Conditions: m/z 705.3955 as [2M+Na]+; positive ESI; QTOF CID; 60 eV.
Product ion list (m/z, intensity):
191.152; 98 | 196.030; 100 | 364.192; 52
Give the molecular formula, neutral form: C16H25F2N5O
Label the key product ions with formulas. 364.192 C16H25F2N5NaO+, 191.152 C10H20N2Na+
Propose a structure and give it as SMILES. O=C(Nc1ccn(CC(F)F)n1)N1CCN(C2CCCCC2)CC1
